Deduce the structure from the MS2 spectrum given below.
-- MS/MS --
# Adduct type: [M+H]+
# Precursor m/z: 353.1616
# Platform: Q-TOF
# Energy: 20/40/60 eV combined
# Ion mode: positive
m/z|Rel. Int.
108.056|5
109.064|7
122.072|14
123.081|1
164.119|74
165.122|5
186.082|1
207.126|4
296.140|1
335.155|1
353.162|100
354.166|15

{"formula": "C19H20N4O3", "smiles": "O=C(NCCc1nnc2n1CCCCC2)c1cc(=O)c2ccccc2o1"}
